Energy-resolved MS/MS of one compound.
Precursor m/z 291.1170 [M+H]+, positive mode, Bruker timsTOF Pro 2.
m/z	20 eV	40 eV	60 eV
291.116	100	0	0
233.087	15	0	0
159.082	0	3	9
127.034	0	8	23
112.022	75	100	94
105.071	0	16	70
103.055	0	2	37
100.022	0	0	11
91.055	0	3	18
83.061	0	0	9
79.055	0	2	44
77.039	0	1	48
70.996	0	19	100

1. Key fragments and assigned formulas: 127.034 C5H7N2S+; 112.022 C5H6NS+; 105.071 C8H9+; 103.055 C8H7+; 100.022 C4H6NS+; 91.055 C7H7+; 79.055 C6H7+; 77.039 C6H5+
2. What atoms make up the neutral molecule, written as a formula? C15H18N2O2S
3. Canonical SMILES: c1(C)ccc(OCC(=O)NCc2csc(C)n2)cc1C
